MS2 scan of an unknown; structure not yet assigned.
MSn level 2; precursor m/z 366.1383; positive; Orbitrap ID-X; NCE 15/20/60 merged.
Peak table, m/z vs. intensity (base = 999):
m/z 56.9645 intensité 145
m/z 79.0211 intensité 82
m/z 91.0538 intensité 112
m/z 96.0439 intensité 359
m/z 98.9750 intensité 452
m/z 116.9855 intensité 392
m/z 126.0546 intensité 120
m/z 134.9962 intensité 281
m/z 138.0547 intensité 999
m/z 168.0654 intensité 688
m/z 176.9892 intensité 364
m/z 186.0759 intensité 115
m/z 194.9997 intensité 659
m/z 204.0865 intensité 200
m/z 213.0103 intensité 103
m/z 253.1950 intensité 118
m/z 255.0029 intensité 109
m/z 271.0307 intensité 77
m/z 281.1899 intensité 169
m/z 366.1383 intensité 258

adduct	[M+H-H2O]+
neutral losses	C6H10O5 (an anhydrohexose) to 204.0865; C6H12O6 (a hexose) to 186.0759
formula	C14H25NO11
class	Organooxygen compounds
name	N-acetyllactosamine
smiles	CC(=O)NC1C(O)OC(CO)C(OC2OC(CO)C(O)C(O)C2O)C1O
